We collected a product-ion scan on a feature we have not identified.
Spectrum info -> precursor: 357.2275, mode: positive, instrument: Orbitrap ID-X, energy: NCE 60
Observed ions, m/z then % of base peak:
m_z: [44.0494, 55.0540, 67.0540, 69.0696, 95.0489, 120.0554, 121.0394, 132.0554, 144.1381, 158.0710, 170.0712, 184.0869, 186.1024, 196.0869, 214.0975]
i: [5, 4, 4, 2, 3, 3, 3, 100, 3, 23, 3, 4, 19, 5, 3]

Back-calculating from [M+H]+, 357.2275 - 1.0073 yields a neutral mass of 356.2202 Da.
Q: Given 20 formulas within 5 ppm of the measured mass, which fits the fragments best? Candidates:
C13H25FN10O +1.5 ppm, 69%
C20H28N4O2 -2.8 ppm, 100%
C18H27F3N4 +4.0 ppm, 64%
C16H24N10 +4.7 ppm, 93%
C13H28N10S -4.7 ppm, 64%
In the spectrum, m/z 214.0975 is attributed to C12H12N3O+ from C20H28N4O2, which C16H24N10 cannot reproduce.
On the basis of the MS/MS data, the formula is C20H28N4O2 (-2.8 ppm; 9 rings and double bonds).
Major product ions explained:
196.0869 C12H10N3+, loss of C8H19NO2
186.1024 C11H12N3+, loss of C9H17NO2
158.0710 C9H8N3+, loss of C11H21NO2
132.0554 C7H6N3+, loss of C13H23NO2
67.0540 C5H7+, loss of C15H22N4O2
55.0540 C4H7+, loss of C16H22N4O2
44.0494 C2H6N+, loss of C18H23N3O2
Interpreted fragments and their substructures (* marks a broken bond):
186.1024 *C1CCN(c2ccc(C#N)cn2)CC1
67.0540 *CC(*)C(C)C
55.0540 *C(*)C(C)C
Final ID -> CC(C)C1CN(C(=O)C2CCN(c3ccc(C#N)cn3)CC2)CCCO1 | C20H28N4O2
